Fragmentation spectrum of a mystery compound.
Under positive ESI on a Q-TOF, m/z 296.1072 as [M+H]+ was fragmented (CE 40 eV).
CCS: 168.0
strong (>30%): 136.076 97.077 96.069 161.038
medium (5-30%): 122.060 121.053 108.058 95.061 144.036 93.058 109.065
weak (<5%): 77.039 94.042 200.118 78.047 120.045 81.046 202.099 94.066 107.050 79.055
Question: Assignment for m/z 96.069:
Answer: C5H8N2+
Question: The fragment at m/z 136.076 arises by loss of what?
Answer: C5H8N2O2S
Question: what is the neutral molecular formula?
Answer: C13H17N3O3S
Question: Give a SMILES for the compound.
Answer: c1(N(C)S(=O)(=O)c2c(C)n[nH]c2C)ccc(OC)cc1
